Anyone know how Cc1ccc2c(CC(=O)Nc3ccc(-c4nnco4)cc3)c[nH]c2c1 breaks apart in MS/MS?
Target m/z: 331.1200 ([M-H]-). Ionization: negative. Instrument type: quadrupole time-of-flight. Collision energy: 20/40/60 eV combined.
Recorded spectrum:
**tall [above 30% of base peak]** 331.1195, 117.0455, 288.1146
**medium [5-30%]** 144.0818, 160.0515
**short [below 5%]** 142.0661
CCS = 198.0
